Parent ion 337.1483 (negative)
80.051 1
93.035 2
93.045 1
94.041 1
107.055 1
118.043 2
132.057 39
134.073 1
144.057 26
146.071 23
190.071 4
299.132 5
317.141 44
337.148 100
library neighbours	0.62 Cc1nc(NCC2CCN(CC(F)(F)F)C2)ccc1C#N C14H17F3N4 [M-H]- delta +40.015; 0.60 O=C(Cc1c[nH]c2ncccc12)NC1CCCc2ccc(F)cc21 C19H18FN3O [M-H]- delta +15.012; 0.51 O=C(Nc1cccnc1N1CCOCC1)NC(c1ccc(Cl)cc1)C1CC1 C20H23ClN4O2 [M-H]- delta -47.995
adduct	[M-H]-
neutral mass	338.1554
candidate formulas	C16H20F2N4O2 (+0.4 ppm), C11H23F5N4S (-2.3 ppm), C18H27ClN2S (-8.2 ppm), C13H24F2N4O2S (-9.5 ppm); 46 CHNOPSFCl formulas within 10 ppm
formula	C16H20F2N4O2
fragments	317.141 C16H18FN4O2-, 144.057 C8H6N3-, 132.057 C7H6N3-
neutral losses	FH (hydrogen fluoride) to 317.141
name	N-[(4,4-difluoro-1-hydroxycyclohexyl)methyl]-2-{3-methyl-1H-pyrazolo[3,4-b]pyridin-1-yl}acetamide
smiles	N(CC1(O)CCC(F)(F)CC1)C(=O)Cn1nc(C)c2cccnc21
instrument	Bruker timsTOF Pro 2
collision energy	20/40/60 eV combined
ccs	178.8
